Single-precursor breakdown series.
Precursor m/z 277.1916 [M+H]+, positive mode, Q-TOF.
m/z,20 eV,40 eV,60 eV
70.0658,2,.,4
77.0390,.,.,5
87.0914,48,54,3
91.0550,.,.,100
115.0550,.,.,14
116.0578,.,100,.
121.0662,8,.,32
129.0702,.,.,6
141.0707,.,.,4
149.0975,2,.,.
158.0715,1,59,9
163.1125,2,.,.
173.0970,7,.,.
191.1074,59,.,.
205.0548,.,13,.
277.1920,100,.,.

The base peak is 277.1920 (C16H25N2O2+) when the collision energy is low and 91.0550 (C7H7+) when it is high.
fragments	191.1074 C12H15O2+, 158.0715 C11H10O+, 121.0662 C8H9O+, 115.0550 C9H7+, 91.0550 C7H7+, 87.0914 C4H11N2+
formula	C16H24N2O2
smiles	c1cccc(CC(C)CC(=O)N2CCC(N)C2)c1OC
